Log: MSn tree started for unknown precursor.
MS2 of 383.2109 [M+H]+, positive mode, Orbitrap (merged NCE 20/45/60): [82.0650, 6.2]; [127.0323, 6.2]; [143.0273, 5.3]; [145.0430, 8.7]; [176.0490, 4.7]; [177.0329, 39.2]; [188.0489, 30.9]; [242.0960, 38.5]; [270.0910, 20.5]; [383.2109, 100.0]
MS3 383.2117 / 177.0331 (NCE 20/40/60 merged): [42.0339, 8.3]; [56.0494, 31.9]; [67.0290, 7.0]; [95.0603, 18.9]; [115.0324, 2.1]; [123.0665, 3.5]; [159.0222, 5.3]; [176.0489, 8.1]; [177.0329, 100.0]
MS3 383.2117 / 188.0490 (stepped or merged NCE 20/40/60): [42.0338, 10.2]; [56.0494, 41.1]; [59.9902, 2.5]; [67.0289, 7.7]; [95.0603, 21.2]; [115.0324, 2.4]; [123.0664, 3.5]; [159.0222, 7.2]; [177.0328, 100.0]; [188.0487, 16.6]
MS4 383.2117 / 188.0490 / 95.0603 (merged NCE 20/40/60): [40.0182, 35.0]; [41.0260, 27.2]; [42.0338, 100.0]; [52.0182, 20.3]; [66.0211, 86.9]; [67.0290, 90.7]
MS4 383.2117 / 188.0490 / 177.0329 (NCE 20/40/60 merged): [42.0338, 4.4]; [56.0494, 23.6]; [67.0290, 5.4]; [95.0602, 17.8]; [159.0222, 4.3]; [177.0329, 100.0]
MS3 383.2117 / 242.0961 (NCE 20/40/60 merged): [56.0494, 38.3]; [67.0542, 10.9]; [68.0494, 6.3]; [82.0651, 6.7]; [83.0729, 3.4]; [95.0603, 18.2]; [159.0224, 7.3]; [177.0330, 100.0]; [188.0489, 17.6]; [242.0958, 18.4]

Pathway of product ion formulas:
C18H31N4O3S+, minus C12H21NO gives C6H10N3O2S+, minus CH3NO2S gives C5H7N2+
FORMULA: C18H30N4O3S
SMILES: CCn1cnc(S(=O)(=O)N2CCC(C(=O)NC3CCCCCC3)CC2)c1
